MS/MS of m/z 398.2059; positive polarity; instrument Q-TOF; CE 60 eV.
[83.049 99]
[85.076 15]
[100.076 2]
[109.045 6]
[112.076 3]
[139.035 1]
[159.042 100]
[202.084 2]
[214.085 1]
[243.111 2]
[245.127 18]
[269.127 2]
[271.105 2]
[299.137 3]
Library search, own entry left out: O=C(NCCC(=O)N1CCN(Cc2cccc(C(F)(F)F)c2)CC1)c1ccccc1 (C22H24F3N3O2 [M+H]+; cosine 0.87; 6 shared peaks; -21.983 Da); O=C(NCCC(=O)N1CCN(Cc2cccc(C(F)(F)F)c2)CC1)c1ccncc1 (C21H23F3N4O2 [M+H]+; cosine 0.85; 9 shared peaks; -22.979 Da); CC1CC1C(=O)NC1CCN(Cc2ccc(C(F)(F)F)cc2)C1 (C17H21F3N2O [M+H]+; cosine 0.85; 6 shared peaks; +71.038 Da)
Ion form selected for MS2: [M+H]+
If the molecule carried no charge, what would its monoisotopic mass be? 397.1977
Which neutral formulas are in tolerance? C15H29F6N3S (0.0 ppm), C13H26F3N9S (+0.6 ppm), C20H26F3N3O2 (+2.3 ppm); 73 CHNOPSFCl formulas within 10 ppm
Formula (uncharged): C20H26F3N3O2
Write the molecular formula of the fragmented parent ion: C20H27F3N3O2+
Label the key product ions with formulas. 245.127 C12H16F3N2+; 159.042 C8H6F3+; 109.045 C7H6F+; 85.076 C4H9N2+; 83.049 C5H7O+
Structure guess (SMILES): CC1CC1C(=O)NCCC(=O)N1CCN(Cc2ccc(C(F)(F)F)cc2)CC1
